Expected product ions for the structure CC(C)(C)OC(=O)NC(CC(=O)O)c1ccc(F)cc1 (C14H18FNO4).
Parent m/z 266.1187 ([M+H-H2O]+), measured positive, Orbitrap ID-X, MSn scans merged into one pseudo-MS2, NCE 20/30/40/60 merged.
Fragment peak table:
51.0229 31
77.0384 35 C6H5+
79.0540 38 C6H7+
95.0489 19
103.0540 19 C8H7+
105.0696 100 C8H9+
107.0490 27
108.0568 37
123.0801 69 C8H11O+
169.0315 37
266.1207 44
